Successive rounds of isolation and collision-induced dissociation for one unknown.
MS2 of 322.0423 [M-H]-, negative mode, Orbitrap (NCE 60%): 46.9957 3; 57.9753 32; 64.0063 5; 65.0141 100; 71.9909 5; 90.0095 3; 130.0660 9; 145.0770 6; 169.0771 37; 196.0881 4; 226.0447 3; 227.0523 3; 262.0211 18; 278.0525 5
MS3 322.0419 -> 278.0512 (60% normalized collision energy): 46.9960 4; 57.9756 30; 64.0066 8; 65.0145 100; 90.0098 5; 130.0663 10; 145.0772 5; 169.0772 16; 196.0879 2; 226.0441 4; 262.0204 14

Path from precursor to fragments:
C14H13ClN3O2S- -(CO2)-> C13H13ClN3S-
formula: C14H14ClN3O2S
name: Pirinixic acid
smiles: Cc1cccc(Nc2cc(Cl)nc(SCC(=O)O)n2)c1C
